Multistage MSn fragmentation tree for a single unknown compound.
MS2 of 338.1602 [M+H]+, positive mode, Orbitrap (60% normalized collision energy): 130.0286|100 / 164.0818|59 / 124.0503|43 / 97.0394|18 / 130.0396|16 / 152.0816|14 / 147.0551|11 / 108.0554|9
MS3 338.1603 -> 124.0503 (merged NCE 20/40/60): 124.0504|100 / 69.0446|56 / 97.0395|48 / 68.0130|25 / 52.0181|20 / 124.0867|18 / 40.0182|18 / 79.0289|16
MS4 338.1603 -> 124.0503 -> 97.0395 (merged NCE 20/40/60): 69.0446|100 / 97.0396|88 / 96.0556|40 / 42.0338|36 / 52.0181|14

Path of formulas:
C18H20N5O2+ -(C13H14N2O)-> C5H6N3O+ -(CHN)-> C4H5N2O+
Which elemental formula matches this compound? C18H19N5O2
State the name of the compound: 4-CYANO-N-[1-(3-ETHOXYPYRAZIN-2-YL)PYRROLIDIN-3-YL]BENZAMIDE
Structure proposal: CCOc1nccnc1N1CCC(NC(=O)c2ccc(C#N)cc2)C1
